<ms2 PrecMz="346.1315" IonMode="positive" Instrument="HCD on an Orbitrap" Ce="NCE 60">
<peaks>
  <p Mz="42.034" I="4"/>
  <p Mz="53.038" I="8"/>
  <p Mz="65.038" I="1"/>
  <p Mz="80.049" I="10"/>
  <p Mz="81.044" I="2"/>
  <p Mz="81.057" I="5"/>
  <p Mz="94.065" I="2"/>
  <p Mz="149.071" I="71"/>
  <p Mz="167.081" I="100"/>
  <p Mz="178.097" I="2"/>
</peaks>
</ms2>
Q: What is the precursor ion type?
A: [M+H]+
Q: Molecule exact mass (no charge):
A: 345.1244
Q: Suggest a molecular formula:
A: C18H20ClN3O2
Q: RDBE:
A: 10
Q: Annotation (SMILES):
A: Cn1nc(C(=O)N2CCC(Oc3ccccc3Cl)C2)cc1C1CC1
